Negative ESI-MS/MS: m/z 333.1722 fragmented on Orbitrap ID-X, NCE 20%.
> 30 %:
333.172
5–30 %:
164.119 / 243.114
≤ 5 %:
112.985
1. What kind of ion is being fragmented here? [M-H]-
2. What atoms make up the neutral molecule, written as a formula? C20H22N4O
3. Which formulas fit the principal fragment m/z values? 164.119 C9H14N3-
4. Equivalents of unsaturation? 12
5. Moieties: amide, benzene ring, piperidine, imidazole
6. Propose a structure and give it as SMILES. [nH]1ccnc1CC1CCN(C(=O)c2ccc(-c3ccccc3)[nH]2)CC1
